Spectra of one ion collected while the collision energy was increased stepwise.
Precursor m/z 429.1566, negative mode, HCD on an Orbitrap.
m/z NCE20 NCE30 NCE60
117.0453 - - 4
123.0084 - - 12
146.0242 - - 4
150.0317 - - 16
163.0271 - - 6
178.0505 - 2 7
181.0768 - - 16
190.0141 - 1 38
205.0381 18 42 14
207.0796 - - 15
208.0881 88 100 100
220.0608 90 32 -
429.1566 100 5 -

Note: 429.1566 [C24H21N4O4-] is the top peak at low CE, replaced by 208.0881 [C13H10N3-] once the energy is high.
adduct	[M-H]-
fragments	220.0608 C11H10NO4-; 208.0881 C13H10N3-; 207.0796 C13H9N3-; 205.0381 C10H7NO4-
formula	C24H22N4O4
smiles	c1(-n2cnc3ccccc32)ccc(NC(=O)CNC(=O)c2ccc(OC)c(OC)c2)cc1
